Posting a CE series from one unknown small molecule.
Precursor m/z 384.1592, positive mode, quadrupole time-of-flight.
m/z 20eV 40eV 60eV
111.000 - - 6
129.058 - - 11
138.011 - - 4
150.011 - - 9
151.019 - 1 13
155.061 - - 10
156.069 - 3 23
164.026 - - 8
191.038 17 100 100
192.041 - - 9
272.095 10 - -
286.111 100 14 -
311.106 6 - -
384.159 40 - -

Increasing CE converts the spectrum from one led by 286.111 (C16H17ClN3+) to one led by 191.038 (C10H8ClN2+).
Adduct	[M+H]+
Fragments	286.111 C16H17ClN3+; 272.095 C15H15ClN3+; 191.038 C10H8ClN2+; 156.069 C10H8N2+
Formula	C20H22ClN5O
Smiles	CCc1nnc(C23CCC2CCN3Cc2ccn(-c3ccc(Cl)cc3)n2)o1
